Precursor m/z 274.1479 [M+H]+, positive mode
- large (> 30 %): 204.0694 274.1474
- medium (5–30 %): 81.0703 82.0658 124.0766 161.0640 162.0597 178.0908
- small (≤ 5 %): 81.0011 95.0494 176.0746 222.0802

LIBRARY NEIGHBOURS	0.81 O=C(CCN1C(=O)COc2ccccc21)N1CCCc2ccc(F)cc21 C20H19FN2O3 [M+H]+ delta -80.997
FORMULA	C13H23NO3S
FRAGMENTS	204.0694 C8H14NO3S+; 178.0908 C7H16NO2S+; 176.0746 C7H14NO2S+; 162.0597 C6H12NO2S+; 161.0640 C7H13O2S+; 124.0766 C7H10NO+; 82.0658 C5H8N+; 81.0703 C6H9+
SMILES	CC1(CC(=O)N2CCC(CS(C)(=O)=O)CC2)CC1
INSTRUMENT	Bruker timsTOF Pro 2
COLLISION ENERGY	20 eV
